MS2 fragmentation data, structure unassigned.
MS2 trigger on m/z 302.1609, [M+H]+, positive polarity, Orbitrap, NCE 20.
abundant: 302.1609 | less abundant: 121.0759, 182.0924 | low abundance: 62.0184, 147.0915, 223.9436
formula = C15H19N5O2
smiles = COCc1cc(=O)nc(N2CCN(c3ccccn3)CC2)[nH]1
